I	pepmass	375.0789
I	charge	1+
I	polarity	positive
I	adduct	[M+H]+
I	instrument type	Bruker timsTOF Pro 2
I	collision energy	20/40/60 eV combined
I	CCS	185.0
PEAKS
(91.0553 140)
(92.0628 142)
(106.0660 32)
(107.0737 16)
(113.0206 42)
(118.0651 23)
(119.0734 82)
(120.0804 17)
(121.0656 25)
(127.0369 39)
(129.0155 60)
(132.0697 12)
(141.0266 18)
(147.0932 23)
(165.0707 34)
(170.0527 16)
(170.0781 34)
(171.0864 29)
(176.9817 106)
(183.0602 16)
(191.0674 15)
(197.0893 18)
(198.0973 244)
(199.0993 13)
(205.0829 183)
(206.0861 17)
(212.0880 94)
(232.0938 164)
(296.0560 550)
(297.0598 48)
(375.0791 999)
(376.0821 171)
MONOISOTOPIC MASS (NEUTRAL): 374.0712
Formula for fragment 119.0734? C8H9N+
What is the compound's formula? C16H14F4N2O2S
Q: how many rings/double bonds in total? 9
What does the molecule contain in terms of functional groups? tertiary amine; aniline nitrogen; sulfonamide; benzene ring; aryl fluoride
Give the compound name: N-[2-(2,2-difluoroethyl)-2,3-dihydro-1H-isoindol-5-yl]-2,6-difluorobenzene-1-sulfonamide
Deduced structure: O=S(=O)(Nc1ccc2c(c1)CN(CC(F)F)C2)c1c(F)cccc1F
